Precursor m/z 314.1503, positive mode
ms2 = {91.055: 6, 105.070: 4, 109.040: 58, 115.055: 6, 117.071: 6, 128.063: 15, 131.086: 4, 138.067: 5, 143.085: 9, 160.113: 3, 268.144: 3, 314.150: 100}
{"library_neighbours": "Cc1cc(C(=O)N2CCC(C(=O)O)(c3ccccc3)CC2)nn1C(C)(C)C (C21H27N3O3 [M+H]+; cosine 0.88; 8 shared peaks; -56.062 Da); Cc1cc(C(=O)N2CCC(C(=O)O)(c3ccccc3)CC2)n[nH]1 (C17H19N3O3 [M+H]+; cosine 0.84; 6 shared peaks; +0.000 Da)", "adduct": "[M+H]+", "candidate_formulas": "C17H19N3O3 (+1.2 ppm), C13H23F3NO2P (+3.7 ppm), C10H24FN5OS2 (+7.6 ppm); 35 CHNOPSFCl formulas within 10 ppm", "formula": "C17H19N3O3", "fragments": "143.085 C11H11+, 128.063 C10H8+, 109.040 C5H5N2O+", "smiles": "n1(C)nccc1C(=O)N1CCC(C(=O)O)(c2ccccc2)CC1", "instrument": "Bruker timsTOF Pro 2", "collision_energy": "20/40/60 eV combined", "ccs": "178.2"}
